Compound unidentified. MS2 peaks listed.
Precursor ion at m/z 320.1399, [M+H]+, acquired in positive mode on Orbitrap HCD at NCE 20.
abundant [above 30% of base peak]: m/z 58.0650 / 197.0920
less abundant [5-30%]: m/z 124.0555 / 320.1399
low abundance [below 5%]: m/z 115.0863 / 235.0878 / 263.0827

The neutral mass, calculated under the [M+H]+ assumption, is 320.1399 - 1.0073 = 319.1326 Da.
23 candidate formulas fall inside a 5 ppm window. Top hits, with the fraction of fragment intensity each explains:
C16H18FN3O3 -1.9 ppm, 100%
C8H20ClF2N7O2 -2.8 ppm, 95%
C11H21N5O4S +3.8 ppm, 91%
C9H18FN9OS -4.0 ppm, 100%
C9H24ClFN5O2P -4.4 ppm, 95%
Rather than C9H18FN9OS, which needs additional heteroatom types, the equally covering C16H18FN3O3 is selected (-1.9 ppm, RDBE 9).
Identify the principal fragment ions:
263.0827 C13H12FN2O3+, loss of C3H7N
197.0920 C9H13N2O3+, loss of C7H6FN
124.0555 C7H7FN+, loss of C9H12N2O3
115.0863 C5H11N2O+, loss of C11H8FNO2
58.0650 C3H8N+, loss of C13H11FN2O3
Candidate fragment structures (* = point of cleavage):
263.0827 *C(=O)CNC(=O)C1CC(=O)N(c2ccc(F)cc2)C1
197.0920 *C(=O)CC(*)C(=O)NCC(=O)N1CCC1
124.0555 *CN(*)c1ccc(F)cc1
115.0863 *NCC(=O)N1CCC1
Correct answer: O=C(NCC(=O)N1CCC1)C1CC(=O)N(c2ccc(F)cc2)C1 with formula C16H18FN3O3
